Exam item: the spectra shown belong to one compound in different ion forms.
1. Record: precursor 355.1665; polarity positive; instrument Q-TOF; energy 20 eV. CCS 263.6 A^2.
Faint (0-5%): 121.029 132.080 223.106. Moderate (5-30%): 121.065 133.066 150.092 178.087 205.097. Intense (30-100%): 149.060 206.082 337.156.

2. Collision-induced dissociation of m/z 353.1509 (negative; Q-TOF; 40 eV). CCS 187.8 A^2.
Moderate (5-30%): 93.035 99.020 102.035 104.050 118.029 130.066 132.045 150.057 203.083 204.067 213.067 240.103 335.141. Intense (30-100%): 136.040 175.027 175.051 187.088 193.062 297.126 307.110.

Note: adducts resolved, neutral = 354.1592 from 355.1665 as [M+H]+; 354.1582 from 353.1509 as [M-H]-.
From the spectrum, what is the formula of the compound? C20H22N2O4. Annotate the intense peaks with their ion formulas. from the [M+H]+ precursor, 337.156 C20H21N2O3+, 206.082 C11H12NO3+, 205.097 C11H13N2O2+, 149.060 C9H9O2+, 133.066 C9H9O+. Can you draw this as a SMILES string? CCOc1ccccc1C(=O)NCC(=O)NC1c2ccccc2CC1O. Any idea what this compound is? 2-[(2-ethoxyphenyl)formamido]-N-(2-hydroxy-2,3-dihydro-1H-inden-1-yl)acetamide.
